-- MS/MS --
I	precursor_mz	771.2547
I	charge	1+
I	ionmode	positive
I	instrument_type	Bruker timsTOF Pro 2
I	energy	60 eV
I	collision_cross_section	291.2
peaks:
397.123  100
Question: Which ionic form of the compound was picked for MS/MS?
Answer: [2M+Na]+
Question: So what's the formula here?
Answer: C17H19FN6OS
